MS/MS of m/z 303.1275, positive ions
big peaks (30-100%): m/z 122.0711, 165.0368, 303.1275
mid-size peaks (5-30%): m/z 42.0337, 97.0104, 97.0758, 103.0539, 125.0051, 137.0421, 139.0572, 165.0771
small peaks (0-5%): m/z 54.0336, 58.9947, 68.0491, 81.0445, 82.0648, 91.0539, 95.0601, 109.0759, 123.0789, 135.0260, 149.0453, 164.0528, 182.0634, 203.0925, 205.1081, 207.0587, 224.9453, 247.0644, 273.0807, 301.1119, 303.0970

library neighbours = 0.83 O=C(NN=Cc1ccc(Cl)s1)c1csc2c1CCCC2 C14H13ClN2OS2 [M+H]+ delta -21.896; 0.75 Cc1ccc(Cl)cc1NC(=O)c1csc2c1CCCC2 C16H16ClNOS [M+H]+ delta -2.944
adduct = [M+H]+
candidate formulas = C15H18N4OS (+0.3 ppm), C10H21F2N2O4P (-1.6 ppm), C11H21ClF2N2O3 (-2.2 ppm), C10H18F4N4S (+4.6 ppm), C14H22O5S (+4.7 ppm); 19 CHNOPSFCl formulas within 5 ppm
formula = C15H18N4OS
smiles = Cc1nn(C)cc1C=NNC(=O)c1csc2c1CCCC2
instrument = Orbitrap ID-X
collision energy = NCE 20/30/60 merged
